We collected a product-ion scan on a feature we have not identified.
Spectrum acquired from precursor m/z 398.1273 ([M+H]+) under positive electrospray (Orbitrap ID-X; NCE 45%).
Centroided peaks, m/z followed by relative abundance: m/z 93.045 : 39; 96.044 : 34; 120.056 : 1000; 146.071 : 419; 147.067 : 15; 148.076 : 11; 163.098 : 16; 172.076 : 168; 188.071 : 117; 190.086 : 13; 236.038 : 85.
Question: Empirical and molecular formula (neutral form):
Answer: C19H19N5O3S
Question: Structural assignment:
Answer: CC(NS(=O)(=O)c1cc2c3c(c1)CC(=O)N3CCC2)c1nnc2ccccn12
